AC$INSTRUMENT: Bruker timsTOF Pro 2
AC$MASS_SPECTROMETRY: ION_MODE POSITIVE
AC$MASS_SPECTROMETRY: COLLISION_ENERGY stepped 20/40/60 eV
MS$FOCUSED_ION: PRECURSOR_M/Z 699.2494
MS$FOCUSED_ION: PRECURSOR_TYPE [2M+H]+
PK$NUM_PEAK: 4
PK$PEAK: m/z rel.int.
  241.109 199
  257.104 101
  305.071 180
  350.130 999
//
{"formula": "C15H19N5O3S", "smiles": "C1Cc2cc(S(=O)(=O)N(C)C)ccc2N(C(=O)c2cnnn2C)C1", "name": "N,N-dimethyl-1-(1-methyl-1H-1,2,3-triazole-5-carbonyl)-1,2,3,4-tetrahydroquinoline-6-sulfonamide"}
